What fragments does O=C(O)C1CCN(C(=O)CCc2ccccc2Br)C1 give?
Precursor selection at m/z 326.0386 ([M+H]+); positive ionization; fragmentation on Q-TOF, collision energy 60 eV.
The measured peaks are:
m/z	70.0652	78.0460	90.0468	98.0602	103.0545	104.0624	168.9653
Rel. Int.	161	230	183	175	381	1000	330
label	C4H8N+	C6H6+	C7H6+	C5H8NO+	C8H7+	C8H8+	C7H6Br+
